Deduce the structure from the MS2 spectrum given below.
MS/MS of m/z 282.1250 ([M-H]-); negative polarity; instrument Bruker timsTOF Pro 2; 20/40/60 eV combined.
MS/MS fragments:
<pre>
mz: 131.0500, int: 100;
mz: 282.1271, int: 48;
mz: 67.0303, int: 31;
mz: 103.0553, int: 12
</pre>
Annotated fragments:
131.0500 C9H7O-; 103.0553 C8H7-; 67.0303 C3H3N2-
Composition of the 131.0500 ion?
C9H7O-
Anyone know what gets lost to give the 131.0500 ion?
C7H9N3O
What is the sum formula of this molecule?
C16H17N3O2
Library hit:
N-[1-(1H-imidazol-1-yl)propan-2-yl]-3-methyl-1-benzofuran-2-carboxamide
Assigned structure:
Cc1c(C(=O)NC(C)Cn2ccnc2)oc2ccccc12
